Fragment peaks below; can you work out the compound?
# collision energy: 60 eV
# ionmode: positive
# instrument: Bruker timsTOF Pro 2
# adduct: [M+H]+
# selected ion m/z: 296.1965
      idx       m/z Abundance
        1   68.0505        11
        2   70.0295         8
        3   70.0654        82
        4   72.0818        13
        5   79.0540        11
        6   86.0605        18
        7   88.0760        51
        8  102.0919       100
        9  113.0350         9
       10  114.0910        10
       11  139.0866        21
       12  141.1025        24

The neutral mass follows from [M+H]+ as 296.1965 - 1.0073 = 295.1892 Da.
14 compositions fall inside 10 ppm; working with C15H25N3O3 (-1.2 ppm; RDBE 5).
Peak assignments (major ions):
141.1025 C7H13N2O+, loss of C8H13NO2
139.0866 C7H11N2O+, loss of C8H15NO2
102.0919 C5H12NO+, loss of C10H14N2O2
88.0760 C4H10NO+, loss of C11H16N2O2
86.0605 C4H8NO+, loss of C11H18N2O2
72.0818 C4H10N+, loss of C11H16N2O3
70.0654 C4H8N+, loss of C11H18N2O3
Each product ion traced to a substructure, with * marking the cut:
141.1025 *CCN1CCCN(*)CC1=O
102.0919 *CCN(*)CCOC
88.0760 *CN(*)CCOC
86.0605 *CN(*)CCOC
Best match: C#CC(NC(=O)N1CCCN(CCOC)C(=O)C1)C(C)C [C15H25N3O3]
